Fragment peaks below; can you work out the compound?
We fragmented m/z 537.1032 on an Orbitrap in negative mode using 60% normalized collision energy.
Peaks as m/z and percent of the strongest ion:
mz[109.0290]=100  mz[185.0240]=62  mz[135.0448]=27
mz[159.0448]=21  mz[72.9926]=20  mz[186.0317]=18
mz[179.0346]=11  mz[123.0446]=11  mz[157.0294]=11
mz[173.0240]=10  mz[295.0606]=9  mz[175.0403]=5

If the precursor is [M-H]-, then M = 537.1032 + 1.0073 = 538.1105 Da.
Entry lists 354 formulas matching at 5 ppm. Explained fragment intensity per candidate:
C21H23FN6O6S2 0.0 ppm, 100%
C27H21F2N2O6P -0.1 ppm, 100%
C22H23ClN4O10 +0.4 ppm, 100%
C27H22O12 -1.2 ppm, 100%
Rather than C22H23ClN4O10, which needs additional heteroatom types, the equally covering C27H22O12 is selected (-1.2 ppm, RDBE 17).
Major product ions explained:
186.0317 C11H6O3-, loss of C16H15O9
185.0240 C11H5O3-, loss of C16H16O9
179.0346 C9H7O4-, loss of C18H14O8; caffeate
159.0448 C10H7O2-, loss of C17H14O10
135.0448 C8H7O2-, loss of C19H14O10
109.0290 C6H5O2-, loss of C21H16O10
72.9926 C2HO3-, loss of C25H20O9
Portions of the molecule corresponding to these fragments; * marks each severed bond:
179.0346 *C(Cc1ccc(O)c(O)c1)C(=O)O
135.0448 *C(*)Cc1ccc(O)c(O)c1
72.9926 *OC(*)C(=O)O
Result: Lithospermic acid | C27H22O12 | O=C(C=Cc1ccc(O)c2c1C(C(=O)O)C(c1ccc(O)c(O)c1)O2)OC(Cc1ccc(O)c(O)c1)C(=O)O
Best-documented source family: Lamiaceae
